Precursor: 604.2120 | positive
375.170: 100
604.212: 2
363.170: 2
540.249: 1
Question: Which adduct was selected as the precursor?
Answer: [M+H]+
Question: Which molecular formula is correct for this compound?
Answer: C32H33N3O7S
Question: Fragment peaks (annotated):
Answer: 375.170 C23H23N2O3+
Question: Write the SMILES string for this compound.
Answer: CCOc1c2c(c(OCC)c3ncccc13)CN(c1ccc(CS(=O)(=O)NC(=O)Cc3ccccc3OC)cc1C)C2=O
Question: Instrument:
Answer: Orbitrap ID-X
Question: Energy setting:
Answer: 20% (normalized)
